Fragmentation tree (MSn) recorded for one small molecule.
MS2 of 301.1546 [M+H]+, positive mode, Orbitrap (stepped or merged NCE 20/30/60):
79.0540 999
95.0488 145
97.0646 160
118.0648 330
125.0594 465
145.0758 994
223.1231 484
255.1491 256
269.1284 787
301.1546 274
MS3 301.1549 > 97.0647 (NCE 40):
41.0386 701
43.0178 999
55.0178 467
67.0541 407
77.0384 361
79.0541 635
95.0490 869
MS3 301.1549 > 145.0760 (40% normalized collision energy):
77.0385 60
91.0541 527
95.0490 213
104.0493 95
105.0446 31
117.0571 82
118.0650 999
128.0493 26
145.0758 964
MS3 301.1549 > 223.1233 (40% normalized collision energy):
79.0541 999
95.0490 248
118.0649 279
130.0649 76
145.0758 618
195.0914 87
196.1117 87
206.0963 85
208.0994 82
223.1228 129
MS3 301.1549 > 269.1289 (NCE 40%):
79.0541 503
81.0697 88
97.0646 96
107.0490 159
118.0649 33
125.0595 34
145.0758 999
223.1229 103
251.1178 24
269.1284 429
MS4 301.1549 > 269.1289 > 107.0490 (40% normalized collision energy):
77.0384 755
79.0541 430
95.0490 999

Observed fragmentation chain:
C17H21N2O3+ -(C11H12N2O2)-> C6H9O+
C17H21N2O3+ -(C8H12O3)-> C9H9N2+
C17H21N2O3+ -(C2H6O3)-> C15H15N2+
C17H21N2O3+ -(CH4O)-> C16H17N2O2+ -(C9H10N2O)-> C7H7O+
{"formula": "C17H20N2O3", "smiles": "COC1CCC(C(=O)O)(n2cc(-c3ccccc3)cn2)CC1"}
